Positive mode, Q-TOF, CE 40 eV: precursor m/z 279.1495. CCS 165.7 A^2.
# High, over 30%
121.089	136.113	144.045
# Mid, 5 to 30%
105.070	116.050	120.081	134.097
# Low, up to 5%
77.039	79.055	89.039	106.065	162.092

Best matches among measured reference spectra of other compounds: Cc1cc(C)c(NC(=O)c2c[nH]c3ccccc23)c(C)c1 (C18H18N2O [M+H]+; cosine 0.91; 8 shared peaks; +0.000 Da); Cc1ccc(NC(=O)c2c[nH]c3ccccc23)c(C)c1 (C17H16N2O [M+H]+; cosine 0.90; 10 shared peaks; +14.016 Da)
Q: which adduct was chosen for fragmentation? [M+H]+
Neutral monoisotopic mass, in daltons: 278.1419
What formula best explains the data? C18H18N2O
Annotated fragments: 144.045 C9H6NO+, 136.113 C9H14N+, 121.089 C8H11N+
Suggested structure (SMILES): Cc1cc(C)cc(N(C)C(=O)c2c[nH]c3ccccc23)c1
